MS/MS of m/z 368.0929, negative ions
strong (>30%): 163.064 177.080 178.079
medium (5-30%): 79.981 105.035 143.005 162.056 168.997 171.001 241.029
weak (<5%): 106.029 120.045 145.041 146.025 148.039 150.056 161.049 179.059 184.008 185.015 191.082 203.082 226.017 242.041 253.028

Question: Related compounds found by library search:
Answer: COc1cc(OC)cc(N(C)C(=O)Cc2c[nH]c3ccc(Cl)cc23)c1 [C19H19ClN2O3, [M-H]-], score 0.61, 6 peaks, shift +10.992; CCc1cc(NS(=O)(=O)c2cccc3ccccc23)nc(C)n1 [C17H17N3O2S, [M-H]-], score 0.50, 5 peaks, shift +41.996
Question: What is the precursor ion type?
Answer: [M-H]-
Question: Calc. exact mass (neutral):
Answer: 369.0995
Question: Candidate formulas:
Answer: C15H19N3O6S (+2.0 ppm), C18H18F3NO2S (-2.3 ppm), C10H19F4N3O5S (+5.5 ppm), C17H20ClNO6 (+6.1 ppm), C14H18F3NO7 (-9.1 ppm); 122 CHNOPSFCl formulas within 10 ppm
Question: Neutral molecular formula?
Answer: C15H19N3O6S
Question: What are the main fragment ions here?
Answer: 241.029 C9H9N2O4S-; 177.080 C10H11NO2-; 168.997 C7H5O3S-; 163.064 C9H9NO2-; 162.056 C9H8NO2-
Question: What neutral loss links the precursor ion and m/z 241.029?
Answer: C6H9NO2
Question: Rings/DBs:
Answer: 8
Question: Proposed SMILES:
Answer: COc1ccc(S(=O)(=O)NC2CC(=O)N(C)C2=O)cc1C(=O)N(C)C
Question: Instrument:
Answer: Bruker timsTOF Pro 2
Question: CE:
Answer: 60 eV
Question: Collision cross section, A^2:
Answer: 186.1
